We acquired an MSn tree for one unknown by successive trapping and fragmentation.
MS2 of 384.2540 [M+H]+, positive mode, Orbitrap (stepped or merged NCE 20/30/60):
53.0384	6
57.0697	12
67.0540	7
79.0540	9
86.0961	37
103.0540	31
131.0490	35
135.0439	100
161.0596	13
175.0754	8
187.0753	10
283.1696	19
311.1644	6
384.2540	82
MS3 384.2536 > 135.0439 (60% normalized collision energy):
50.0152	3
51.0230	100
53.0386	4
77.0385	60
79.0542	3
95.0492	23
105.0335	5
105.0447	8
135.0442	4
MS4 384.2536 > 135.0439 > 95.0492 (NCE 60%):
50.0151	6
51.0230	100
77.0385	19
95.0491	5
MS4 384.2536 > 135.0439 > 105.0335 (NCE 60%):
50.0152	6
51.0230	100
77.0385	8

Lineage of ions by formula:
C24H34NO3+ -(C16H27NO)-> C8H7O2+ -(C2O)-> C6H7O+
C24H34NO3+ -(C16H27NO)-> C8H7O2+ -(CH2O)-> C7H5O+
1. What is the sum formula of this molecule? C24H33NO3
2. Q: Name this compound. guineensine
3. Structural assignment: c12ccc(C=CCCCCCCC=CC=CC(=O)NCC(C)C)cc1OCO2
